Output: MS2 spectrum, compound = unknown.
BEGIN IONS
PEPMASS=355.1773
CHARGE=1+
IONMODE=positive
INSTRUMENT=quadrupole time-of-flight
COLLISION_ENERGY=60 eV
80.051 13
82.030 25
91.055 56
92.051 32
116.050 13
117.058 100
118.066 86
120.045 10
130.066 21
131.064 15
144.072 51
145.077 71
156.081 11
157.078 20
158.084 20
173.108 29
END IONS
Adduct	[M+H]+
Neutral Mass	354.1692
Precursor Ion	C19H23N4O3+
Fragments	173.108 C11H13N2+, 145.077 C9H9N2+, 118.066 C8H8N+, 117.058 C8H7N+, 92.051 C6H6N+
Formula	C19H22N4O3
Rdbe	11
Groups	amide, lactam, pyridine
Smiles	CCc1onc(C)c1C(=O)NC1CC(=O)N(C2CC2)C1c1cccnc1
